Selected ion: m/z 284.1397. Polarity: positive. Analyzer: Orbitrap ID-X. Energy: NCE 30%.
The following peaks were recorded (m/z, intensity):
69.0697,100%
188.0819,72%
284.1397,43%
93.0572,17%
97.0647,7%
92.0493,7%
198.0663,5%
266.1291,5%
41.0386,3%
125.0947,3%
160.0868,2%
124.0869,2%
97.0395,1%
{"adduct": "[M+H]+", "formula": "C16H17N3O2", "smiles": "c1(Oc2ccc(NC(=O)C3CCCC3)cc2)cnccn1"}
